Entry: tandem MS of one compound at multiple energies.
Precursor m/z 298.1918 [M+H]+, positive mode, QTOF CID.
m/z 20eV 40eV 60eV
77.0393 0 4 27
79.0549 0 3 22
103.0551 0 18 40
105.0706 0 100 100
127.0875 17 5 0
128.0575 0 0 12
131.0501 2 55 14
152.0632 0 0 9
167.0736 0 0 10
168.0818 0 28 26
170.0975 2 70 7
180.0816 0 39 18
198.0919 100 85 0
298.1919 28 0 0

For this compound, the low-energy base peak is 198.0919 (C13H12NO+) and the high-energy base peak is 105.0706 (C8H9+).
Which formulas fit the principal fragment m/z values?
198.0919 C13H12NO+, 180.0816 C13H10N+, 170.0975 C12H12N+, 168.0818 C12H10N+, 127.0875 C6H11N2O+, 105.0706 C8H9+, 103.0551 C8H7+, 79.0549 C6H7+
Formula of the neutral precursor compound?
C18H23N3O
Structure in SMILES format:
NCC1CCN(C(=O)c2cccn2CCc2ccccc2)C1
